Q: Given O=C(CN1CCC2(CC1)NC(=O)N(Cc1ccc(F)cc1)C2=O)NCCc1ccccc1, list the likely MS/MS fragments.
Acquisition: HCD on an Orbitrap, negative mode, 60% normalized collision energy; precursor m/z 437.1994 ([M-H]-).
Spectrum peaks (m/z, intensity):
m/z        intensité  attribution
41.998     1000       CNO-
288.114    256
58.029     220        C2H4NO-
260.083    197
229.077    152
91.055     140        C7H7-
177.102    129        C10H13N2O-
139.087    123        C7H11N2O-
